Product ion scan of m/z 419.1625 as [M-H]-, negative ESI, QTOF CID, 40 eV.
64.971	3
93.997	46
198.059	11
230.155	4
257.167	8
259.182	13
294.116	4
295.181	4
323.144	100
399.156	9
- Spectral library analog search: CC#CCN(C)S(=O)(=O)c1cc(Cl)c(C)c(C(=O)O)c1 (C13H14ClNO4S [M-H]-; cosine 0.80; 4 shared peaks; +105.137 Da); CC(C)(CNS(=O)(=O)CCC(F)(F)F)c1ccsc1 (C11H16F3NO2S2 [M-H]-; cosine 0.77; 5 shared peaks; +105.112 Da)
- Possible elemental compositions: C19H27F3N2O3S (+0.8 ppm), C15H34FN2O4PS2 (+3.8 ppm), C10H27ClFN10O3P (+4.8 ppm), C21H34ClFOS2 (-6.2 ppm); 171 CHNOPSFCl formulas within 10 ppm
- Candidate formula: C19H27F3N2O3S
- Product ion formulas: 323.144 C16H23N2O3S-, 198.059 C9H12NO2S-, 93.997 CH4NO2S-
- Report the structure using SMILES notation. CNS(=O)(=O)c1cc(C(=O)N(CCC(F)(F)F)C2CCCCC2)cc(C)c1C
